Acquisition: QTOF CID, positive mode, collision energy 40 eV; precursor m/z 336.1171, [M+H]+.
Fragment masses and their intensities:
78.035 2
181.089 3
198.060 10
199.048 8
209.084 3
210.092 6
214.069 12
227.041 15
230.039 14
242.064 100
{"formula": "C19H17N3OS", "smiles": "Cc1ccc(Sc2ncccc2C(=O)Nc2ccccn2)cc1C"}
